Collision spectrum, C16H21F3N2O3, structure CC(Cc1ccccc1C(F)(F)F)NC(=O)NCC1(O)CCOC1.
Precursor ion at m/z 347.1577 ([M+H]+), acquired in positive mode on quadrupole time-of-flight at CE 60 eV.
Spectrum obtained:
| m/z | rel. int. |
|---|---|
| 159.042 | 100 |
| 147.061 | 45 |
| 83.050 | 44 |
| 82.066 | 28 |
| 109.045 | 28 |
| 70.066 | 27 |
| 144.081 | 21 |
| 127.055 | 20 |
| 146.053 | 14 |
| 116.050 | 10 |
| 71.050 | 9 |
| 67.042 | 7 |
| 100.076 | 6 |
| 156.062 | 5 |
| 117.070 | 4 |
| 164.087 | 3 |
